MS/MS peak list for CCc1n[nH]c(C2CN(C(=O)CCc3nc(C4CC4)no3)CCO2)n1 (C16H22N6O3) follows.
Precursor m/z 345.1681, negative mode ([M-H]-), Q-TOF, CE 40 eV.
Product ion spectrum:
109.064 | 4
110.072 | 8 "C5H8N3-"
122.073 | 8 "C6H8N3-"
136.075 | 6
151.099 | 22 "C7H11N4-"
163.099 | 2 "C8H11N4-"
181.109 | 100 "C8H13N4O-"
Collision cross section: 188.3
